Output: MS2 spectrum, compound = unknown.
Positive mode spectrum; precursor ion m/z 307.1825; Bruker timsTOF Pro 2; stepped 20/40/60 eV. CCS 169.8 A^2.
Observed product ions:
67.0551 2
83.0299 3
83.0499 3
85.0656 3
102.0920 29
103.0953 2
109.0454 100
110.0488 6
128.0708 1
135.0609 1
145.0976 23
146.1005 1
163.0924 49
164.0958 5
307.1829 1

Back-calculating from [M+H]+, 307.1825 - 1.0073 yields a neutral mass of 306.1752 Da.
Taking C17H23FN2O2 from the 19 candidates at 10 ppm (+2.8 ppm error, RDBE 7).
Diagnostic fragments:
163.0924 C11H12F+, loss of C6H12N2O2
145.0976 C6H13N2O2+, loss of C11H11F
109.0454 C7H6F+, loss of C10H18N2O2; fluorobenzyl
102.0920 C5H12NO+, loss of C12H12FNO
85.0656 C5H9O+, loss of C12H15FN2O
83.0499 C5H7O+, loss of C12H17FN2O
Structural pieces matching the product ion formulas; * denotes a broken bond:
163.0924 *C1(c2ccc(F)cc2)CCCC1
145.0976 *NC(=O)NCC1CCOC1
102.0920 *NCC1CCOC1
85.0656 *CC1CCOC1
The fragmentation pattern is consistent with O=C(NCC1CCOC1)NC1(c2ccc(F)cc2)CCCC1, formula C17H23FN2O2.
